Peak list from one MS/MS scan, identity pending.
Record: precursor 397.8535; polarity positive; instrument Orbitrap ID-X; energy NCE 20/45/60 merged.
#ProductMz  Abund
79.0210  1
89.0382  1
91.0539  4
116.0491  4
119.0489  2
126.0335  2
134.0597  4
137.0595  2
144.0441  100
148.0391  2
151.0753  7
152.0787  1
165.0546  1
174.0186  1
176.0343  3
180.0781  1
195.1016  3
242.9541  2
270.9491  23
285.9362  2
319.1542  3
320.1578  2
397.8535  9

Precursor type [M+H]+; M(neutral) = 397.8535 - 1.0073 = 396.8462 Da.
The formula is C9H5I2NO (+0.4 ppm, RDBE 7).
Main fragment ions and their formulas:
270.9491 C9H6INO+, loss of an iodine radical (I)
144.0441 C9H6NO+, loss of I2
116.0491 C8H6N+, loss of CI2O
Likely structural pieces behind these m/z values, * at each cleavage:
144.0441 *c1cc(*)c2cccnc2c1O
Structural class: Haloquinolines
Identity: iodoquinol, C9H5I2NO, structure Oc1c(I)cc(I)c2cccnc12.
